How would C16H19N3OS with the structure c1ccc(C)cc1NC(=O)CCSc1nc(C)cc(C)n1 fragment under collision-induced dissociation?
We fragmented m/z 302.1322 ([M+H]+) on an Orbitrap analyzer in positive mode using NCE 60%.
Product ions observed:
- high, >30%: 141.0478 [C6H9N2S+]
- mid, 5-30%: 162.0912 [C10H12NO+]	125.0707	120.0805 [C8H10N+]	108.0804 [C7H10N+]	82.0648	62.0182 [C2H6S+]	55.0176 [C3H3O+]
